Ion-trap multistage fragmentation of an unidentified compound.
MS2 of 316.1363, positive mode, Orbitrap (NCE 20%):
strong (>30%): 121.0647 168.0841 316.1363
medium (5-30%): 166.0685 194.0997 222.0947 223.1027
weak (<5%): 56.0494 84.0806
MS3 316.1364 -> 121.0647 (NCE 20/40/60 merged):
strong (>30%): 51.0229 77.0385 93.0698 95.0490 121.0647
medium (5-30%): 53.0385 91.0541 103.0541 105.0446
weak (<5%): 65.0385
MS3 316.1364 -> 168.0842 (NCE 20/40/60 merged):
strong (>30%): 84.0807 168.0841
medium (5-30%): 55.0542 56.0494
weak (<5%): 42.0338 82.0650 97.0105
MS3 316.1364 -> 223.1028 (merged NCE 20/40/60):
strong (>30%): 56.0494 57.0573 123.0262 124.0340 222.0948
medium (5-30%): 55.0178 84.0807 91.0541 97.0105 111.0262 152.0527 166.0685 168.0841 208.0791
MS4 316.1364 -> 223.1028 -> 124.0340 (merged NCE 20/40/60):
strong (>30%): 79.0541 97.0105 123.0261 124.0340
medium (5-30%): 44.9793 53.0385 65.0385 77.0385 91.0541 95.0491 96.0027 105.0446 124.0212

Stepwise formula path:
C18H22NO2S+ -(C10H13NOS)-> C8H9O+
C18H22NO2S+ -(C9H8O2)-> C9H14NS+
C18H22NO2S+ -(C6H5O)-> C12H17NOS+ -(C5H9NO)-> C7H8S+
Question: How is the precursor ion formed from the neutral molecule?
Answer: [M+H]+
Question: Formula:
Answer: C18H21NO2S
Question: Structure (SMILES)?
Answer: CC(Oc1ccccc1)C(=O)N1CCC(c2ccsc2)CC1
